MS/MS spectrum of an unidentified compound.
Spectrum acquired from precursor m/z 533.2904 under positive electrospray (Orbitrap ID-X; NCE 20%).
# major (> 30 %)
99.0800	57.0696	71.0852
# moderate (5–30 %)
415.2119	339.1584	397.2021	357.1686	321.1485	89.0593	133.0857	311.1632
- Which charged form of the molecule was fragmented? [M+H]+
- Which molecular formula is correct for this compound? C30H41FO7
- Structure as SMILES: CC12C=CC(=O)C=C1CCC1C3CC4OC(C)(C)OC4(C(=O)COC(=O)CC(C)(C)C)C3(C)CC(O)C12F
- Putative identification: Triamcinolone hexacetonide
